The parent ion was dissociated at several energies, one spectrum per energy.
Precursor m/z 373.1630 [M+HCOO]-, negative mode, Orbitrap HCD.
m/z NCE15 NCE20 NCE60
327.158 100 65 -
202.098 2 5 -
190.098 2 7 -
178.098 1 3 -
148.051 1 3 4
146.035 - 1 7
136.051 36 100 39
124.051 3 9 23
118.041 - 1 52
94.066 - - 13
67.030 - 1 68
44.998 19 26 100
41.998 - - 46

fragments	327.158 C16H19N6O2-; 136.051 C6H6N3O-; 124.051 C5H6N3O-; 118.041 C6H4N3-; 67.030 C3H3N2-; 41.998 CNO-
formula	C16H20N6O2
smiles	CNC(=O)c1ccn(C2CCCN(c3ccncc3C(N)=O)C2)n1
